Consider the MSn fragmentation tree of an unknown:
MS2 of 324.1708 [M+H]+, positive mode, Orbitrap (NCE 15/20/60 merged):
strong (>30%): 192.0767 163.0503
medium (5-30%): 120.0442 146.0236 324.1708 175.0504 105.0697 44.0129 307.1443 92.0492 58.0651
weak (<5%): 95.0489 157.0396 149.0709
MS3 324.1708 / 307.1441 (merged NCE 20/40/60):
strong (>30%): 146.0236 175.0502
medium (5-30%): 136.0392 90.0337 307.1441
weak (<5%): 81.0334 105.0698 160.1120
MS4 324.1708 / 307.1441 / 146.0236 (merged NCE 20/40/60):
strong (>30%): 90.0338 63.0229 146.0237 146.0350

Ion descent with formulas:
C19H22N3O2+, minus H3N gives C19H19N2O2+, minus C11H15N gives C8H4NO2+
{"formula": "C19H21N3O2", "smiles": "CC1(C)CN(C(=O)Nc2cccc(C(N)=O)c2)C1c1ccccc1"}
